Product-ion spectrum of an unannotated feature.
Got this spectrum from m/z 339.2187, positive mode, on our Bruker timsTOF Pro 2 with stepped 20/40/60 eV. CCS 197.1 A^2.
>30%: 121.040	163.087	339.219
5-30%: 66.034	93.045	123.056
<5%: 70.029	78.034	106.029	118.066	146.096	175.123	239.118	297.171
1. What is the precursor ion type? [M+H]+
2. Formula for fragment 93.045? C5H5N2+
3. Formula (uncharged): C20H26N4O
4. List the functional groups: amide; aniline nitrogen; benzene ring; pyridine; piperazine
5. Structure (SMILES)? C1CN(c2cccc(C)c2)CCN1C(=O)c1ccc(NC(C)C)nc1
